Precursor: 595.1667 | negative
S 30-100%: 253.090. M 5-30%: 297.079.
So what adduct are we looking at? [2M-H]-. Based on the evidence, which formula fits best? C15H11FN4O2. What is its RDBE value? 12. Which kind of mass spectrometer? Bruker timsTOF Pro 2. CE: 40 eV. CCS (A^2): 230.5.
